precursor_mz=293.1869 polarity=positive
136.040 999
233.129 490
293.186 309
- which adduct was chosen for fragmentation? [M+H]+
- Monoisotopic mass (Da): 292.1787
- What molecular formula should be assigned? C16H24N2O3
- Translate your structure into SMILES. CCCOC1CCCN(C(=O)c2cccnc2OC)CC1
- MS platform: Bruker timsTOF Pro 2
- Energy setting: 20 eV
- Collision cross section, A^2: 167.0
